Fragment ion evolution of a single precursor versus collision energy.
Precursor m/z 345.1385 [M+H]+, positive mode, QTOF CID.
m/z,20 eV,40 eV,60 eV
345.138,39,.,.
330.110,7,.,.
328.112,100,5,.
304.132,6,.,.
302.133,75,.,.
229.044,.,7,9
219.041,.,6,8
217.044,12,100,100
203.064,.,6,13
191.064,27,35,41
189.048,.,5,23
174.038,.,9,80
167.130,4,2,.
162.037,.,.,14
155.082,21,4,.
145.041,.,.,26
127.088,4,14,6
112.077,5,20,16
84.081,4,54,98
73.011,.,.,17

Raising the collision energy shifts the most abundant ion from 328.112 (C17H18N3O2S+) to 217.044 (C11H9N2OS+).
1. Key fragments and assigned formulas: 328.112 C17H18N3O2S+; 302.133 C16H20N3OS+; 217.044 C11H9N2OS+; 203.064 C11H11N2S+; 191.064 C10H11N2S+; 189.048 C10H9N2S+; 174.038 C10H8NS+; 162.037 C9H8NS+
2. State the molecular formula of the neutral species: C17H20N4O2S
3. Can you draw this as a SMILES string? Cc1csc(-c2cccc(NC(=O)C3CCCN(C(N)=O)C3)c2)n1
4. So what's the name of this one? N3-[3-(4-methyl-1,3-thiazol-2-yl)phenyl]piperidine-1,3-dicarboxamide
